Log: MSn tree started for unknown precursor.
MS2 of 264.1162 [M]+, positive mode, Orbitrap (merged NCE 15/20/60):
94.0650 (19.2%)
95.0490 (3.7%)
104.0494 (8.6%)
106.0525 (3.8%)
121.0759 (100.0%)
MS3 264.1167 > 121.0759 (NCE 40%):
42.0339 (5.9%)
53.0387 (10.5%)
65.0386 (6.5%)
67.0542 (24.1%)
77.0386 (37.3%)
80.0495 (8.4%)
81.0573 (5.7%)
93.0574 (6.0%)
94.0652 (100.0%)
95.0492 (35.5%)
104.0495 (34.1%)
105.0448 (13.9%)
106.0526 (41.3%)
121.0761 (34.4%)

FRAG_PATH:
C13H18N3OS+ -(C6H9NOS)-> C7H9N2+
formula: C13H18N3OS+
smiles: Cc1ccc(C[n+]2csc(CCO)c2C)c(N)n1
